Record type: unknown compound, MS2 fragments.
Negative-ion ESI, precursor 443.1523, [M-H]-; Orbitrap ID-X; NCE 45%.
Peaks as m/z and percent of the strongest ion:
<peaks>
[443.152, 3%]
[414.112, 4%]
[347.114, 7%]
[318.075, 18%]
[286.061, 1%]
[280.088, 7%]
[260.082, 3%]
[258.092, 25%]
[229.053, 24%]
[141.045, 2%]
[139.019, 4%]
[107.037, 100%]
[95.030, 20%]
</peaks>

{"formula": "C25H21FN4O3", "smiles": "CCOc1ccc(NC(=O)c2cnn(-c3ccccc3)c2NC(=O)c2ccccc2F)cc1"}
